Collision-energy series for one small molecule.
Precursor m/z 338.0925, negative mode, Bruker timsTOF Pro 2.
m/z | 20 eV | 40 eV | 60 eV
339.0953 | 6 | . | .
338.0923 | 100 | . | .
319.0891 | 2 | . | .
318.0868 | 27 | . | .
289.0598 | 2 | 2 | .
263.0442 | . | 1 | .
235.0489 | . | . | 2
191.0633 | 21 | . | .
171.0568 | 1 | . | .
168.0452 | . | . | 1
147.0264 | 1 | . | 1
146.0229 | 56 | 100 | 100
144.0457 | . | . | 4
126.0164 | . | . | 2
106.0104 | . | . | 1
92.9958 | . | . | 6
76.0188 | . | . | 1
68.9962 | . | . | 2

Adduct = [M-H]-
Fragments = 318.0868 C16H11F3N3O-; 191.0633 C10H8FN2O-
Formula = C16H13F4N3O
Smiles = O=C(Nc1ccc2c(c1F)CCNC2)c1cccnc1C(F)(F)F
Name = N-(5-fluoro-1,2,3,4-tetrahydroisoquinolin-6-yl)-2-(trifluoromethyl)pyridine-3-carboxamide
